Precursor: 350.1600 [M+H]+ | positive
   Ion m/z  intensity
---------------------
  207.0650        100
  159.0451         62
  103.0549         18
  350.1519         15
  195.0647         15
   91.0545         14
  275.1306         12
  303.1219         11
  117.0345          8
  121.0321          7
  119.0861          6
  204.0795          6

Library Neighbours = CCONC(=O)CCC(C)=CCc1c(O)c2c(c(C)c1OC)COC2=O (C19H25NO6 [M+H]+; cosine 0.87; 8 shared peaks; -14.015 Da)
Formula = C18H23NO6
Diagnostic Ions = 91.0545 = benzyl/tropylium
Name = 6-(4-hydroxy-6-methoxy-7-methyl-3-oxo-1,3-dihydro-2-benzofuran-5-yl)-N-methoxy-4-methylhex-4-enamide
Smiles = CONC(=O)CCC(C)=CCc1c(O)c2c(c(C)c1OC)COC2=O
Instrument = Bruker timsTOF Pro 2
Collision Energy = 20/40/60 eV combined
Ccs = 185.8
